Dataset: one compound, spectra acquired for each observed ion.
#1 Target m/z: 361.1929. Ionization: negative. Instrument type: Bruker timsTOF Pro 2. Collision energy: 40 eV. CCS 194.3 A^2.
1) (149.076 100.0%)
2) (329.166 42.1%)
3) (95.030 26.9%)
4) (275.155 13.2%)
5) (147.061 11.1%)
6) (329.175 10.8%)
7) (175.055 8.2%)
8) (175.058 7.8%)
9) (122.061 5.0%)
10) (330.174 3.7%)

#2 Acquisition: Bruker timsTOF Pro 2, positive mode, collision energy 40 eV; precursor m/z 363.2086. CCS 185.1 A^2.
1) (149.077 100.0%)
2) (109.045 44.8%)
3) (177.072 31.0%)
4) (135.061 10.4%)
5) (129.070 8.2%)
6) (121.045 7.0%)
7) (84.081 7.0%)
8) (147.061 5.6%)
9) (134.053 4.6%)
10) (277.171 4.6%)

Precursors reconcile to 362.2002 from 361.1929 as [M-H]-; 362.2013 from 363.2086 as [M+H]+.
Question: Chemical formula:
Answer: C20H27FN2O3
Question: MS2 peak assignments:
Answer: from the [M+H]+ precursor, 177.072 C11H10FO+; 149.077 C10H10F+; 135.061 C9H8F+; 129.070 C10H9+; 109.045 C7H6F+
Question: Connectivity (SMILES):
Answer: COCCC(=O)N1CCC(NC(=O)C2(Cc3ccc(F)cc3)CC2)CC1
